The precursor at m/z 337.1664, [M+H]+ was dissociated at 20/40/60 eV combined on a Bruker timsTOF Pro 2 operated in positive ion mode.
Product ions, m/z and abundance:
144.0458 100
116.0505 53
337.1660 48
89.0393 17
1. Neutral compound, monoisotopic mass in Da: 336.1586
2. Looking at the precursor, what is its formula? C19H21N4O2+
3. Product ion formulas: 144.0458 C9H6NO+, 116.0505 C8H6N+, 89.0393 C7H5+
4. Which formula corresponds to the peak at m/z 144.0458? C9H6NO+
5. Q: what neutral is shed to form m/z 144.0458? C10H15N3O
6. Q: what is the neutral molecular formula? C19H20N4O2
7. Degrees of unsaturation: 12
8. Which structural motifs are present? amide, nitrile, benzene ring, pyrrolidine
9. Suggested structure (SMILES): Cc1noc(C23CCCC2CN(C(=O)c2ccc(C#N)cc2C)C3)n1
